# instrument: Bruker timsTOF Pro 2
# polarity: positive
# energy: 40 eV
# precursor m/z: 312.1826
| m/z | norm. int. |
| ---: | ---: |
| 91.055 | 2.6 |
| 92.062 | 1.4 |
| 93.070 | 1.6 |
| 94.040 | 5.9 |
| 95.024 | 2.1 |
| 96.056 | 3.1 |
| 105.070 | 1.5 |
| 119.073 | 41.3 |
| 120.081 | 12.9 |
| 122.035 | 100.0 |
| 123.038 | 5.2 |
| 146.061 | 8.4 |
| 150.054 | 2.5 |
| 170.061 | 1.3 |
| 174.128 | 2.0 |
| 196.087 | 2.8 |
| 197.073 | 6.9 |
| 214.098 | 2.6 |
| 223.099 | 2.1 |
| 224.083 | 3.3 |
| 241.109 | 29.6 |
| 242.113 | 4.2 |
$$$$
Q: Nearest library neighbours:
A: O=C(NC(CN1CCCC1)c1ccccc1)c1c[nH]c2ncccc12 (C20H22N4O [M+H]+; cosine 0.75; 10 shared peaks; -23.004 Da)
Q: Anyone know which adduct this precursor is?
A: [M+H]+
Q: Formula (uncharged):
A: C17H21N5O
Q: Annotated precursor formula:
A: C17H22N5O+
Q: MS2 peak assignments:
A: 241.109 C13H13N4O+; 122.035 C5H4N3O+; 119.073 C8H9N+
Q: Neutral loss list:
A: C4H9N (pyrrolidine) to 241.109
Q: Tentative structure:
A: Nc1ncncc1C(=O)NCc1ccc(CN2CCCC2)cc1
Q: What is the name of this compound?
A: 4-amino-N-({4-[(pyrrolidin-1-yl)methyl]phenyl}methyl)pyrimidine-5-carboxamide
